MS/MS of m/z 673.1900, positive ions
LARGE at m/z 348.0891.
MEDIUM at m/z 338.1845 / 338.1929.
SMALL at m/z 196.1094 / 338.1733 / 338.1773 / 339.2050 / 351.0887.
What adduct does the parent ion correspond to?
[2M+Na]+
Theoretical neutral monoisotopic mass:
325.0997
Q: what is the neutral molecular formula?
C16H15N5OS
Looking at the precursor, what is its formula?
C32H30N10NaO2S2+
Putative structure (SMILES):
Nc1nnc(SCC(=O)Nc2ccc(-c3ccccc3)cc2)[nH]1
Instrument:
Bruker timsTOF Pro 2
Energy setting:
40 eV
CCS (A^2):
255.5
